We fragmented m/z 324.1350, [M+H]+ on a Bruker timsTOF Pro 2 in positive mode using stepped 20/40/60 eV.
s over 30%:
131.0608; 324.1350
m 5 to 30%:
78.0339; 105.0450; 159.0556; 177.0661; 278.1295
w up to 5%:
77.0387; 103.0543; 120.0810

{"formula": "C18H17N3O3", "rdbe": "12", "groups": "carboxylic acid; amide; benzene ring; pyridine; imidazole", "smiles": "O=C(Cc1cn2ccccc2n1)NC(Cc1ccccc1)C(=O)O"}
